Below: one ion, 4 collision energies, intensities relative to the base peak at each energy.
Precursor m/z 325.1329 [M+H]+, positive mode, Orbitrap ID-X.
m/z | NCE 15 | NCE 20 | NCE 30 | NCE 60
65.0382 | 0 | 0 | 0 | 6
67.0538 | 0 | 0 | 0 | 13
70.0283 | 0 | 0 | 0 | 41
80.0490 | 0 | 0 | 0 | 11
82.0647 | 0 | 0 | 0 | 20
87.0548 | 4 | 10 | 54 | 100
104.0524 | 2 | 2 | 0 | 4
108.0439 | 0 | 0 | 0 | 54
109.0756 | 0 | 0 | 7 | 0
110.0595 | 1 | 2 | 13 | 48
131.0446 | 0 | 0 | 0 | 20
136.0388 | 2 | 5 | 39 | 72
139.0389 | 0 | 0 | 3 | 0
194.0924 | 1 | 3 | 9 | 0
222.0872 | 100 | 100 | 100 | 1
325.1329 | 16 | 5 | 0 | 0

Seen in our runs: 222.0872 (C10H12N3O3+) tops the low-energy scan, 87.0548 (C3H7N2O+) tops the high-energy scan.
1. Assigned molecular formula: C14H20N4O3S
2. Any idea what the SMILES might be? O=C1NCCN1C(=O)NCC(c1ccco1)N1CCSCC1
